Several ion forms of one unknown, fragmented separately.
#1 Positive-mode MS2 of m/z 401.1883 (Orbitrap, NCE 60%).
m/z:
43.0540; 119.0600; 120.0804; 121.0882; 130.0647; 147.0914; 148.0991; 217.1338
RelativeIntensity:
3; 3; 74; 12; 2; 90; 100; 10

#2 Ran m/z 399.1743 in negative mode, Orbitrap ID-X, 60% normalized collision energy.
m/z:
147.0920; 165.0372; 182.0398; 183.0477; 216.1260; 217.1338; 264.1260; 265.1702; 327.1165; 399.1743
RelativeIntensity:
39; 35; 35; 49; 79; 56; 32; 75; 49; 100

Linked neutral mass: 400.1810 from 401.1883 as [M+H]+; 400.1816 from 399.1743 as [M-H]-
{"formula": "C22H28N2O3S", "fragments": "from the [M+H]+ precursor, 217.1338 C13H17N2O+, 148.0991 C9H12N2+, 147.0914 C9H11N2+, 121.0882 C8H11N+, 120.0804 C8H10N+", "smiles": "Cc1cc(C)c(S(=O)(=O)Nc2ccc3c(c2)N(C(=O)C(C)C)CCC3)cc1C"}
